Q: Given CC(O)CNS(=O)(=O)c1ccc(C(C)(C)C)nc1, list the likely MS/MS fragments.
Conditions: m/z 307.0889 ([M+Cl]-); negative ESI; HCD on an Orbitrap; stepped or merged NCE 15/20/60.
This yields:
149.108; 10 | 198.060; 7 | 213.071; 35 | 271.112; 100
